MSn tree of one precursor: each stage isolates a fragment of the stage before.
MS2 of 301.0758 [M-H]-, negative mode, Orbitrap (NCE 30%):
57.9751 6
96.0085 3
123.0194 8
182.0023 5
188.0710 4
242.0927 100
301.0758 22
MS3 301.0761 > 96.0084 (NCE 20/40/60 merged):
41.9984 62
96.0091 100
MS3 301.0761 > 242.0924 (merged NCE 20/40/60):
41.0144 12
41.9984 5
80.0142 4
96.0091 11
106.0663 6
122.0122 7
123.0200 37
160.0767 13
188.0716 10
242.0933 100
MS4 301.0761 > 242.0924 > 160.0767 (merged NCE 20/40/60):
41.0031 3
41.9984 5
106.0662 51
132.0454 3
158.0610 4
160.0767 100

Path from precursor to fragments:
C14H13N4O2S- -(C10H11N3S)-> C4H2NO2-
C14H13N4O2S- -(CHNS)-> C13H12N3O2- -(C3H2N2O)-> C10H10NO-
{"formula": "C14H14N4O2S", "smiles": "Cc1ccc(N2CC(C(=O)Nc3nncs3)CC2=O)cc1"}
